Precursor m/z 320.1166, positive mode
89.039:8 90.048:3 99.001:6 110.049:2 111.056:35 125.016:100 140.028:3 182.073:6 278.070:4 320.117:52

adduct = [M+H]+
neutral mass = 319.1088
formula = C16H18ClN3O2
fragments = 278.070 C13H13ClN3O2+; 182.073 C10H13ClN+; 125.016 C7H6Cl+; 111.056 C5H7N2O+; 89.039 C7H5+
diagnostic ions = 125.016 = chlorobenzyl
smiles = COc1nccc(C(=O)N(Cc2cccc(Cl)c2)C(C)C)n1
name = N-[(3-chlorophenyl)methyl]-2-methoxy-N-(propan-2-yl)pyrimidine-4-carboxamide
instrument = Bruker timsTOF Pro 2
collision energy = stepped 20/40/60 eV
ccs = 248.1
